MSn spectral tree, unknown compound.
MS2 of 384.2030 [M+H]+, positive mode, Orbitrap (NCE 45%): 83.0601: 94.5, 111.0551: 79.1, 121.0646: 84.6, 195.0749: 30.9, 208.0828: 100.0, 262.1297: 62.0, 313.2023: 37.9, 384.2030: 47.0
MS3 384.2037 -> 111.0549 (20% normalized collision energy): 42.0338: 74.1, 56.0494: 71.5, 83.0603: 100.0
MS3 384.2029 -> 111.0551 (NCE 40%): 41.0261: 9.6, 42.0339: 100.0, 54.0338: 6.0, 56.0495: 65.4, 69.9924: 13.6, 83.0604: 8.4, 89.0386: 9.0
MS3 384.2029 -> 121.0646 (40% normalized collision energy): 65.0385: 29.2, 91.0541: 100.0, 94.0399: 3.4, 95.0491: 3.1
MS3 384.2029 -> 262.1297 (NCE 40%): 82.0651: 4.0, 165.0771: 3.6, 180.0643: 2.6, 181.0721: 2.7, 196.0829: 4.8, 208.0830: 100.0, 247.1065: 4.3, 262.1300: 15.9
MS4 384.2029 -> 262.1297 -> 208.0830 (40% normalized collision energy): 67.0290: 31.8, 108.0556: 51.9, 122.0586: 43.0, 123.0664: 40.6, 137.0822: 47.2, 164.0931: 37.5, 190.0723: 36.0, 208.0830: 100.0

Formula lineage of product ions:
C20H26N5O3+ -(C12H17N5O2)-> C8H9O+
C20H26N5O3+ -(C8H10O)-> C12H16N5O2+ -(C4H6)-> C8H10N5O2+
{"formula": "C20H25N5O3", "smiles": "C1CC(Cc2ccccc2OC)CCN1c1nc2c(c(=O)[nH]c(=O)n2C)n1C", "name": "8-{4-[(2-methoxyphenyl)methyl]piperidin-1-yl}-3,7-dimethyl-2,3,6,7-tetrahydro-1H-purine-2,6-dione"}
